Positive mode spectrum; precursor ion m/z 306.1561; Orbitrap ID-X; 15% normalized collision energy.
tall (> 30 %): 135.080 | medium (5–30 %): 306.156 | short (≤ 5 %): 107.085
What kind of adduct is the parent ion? [M+H]+
Which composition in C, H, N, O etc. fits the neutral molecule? C14H19N5O3
Annotated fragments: 135.080 C9H11O+
Rings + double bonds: 8
Molecule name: 4-amino-N-{2-[(2-ethoxybenzyl)amino]ethyl}-1,2,5-oxadiazole-3-carboxamide
Propose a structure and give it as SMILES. CCOc1ccccc1CNCCNC(=O)c1nonc1N
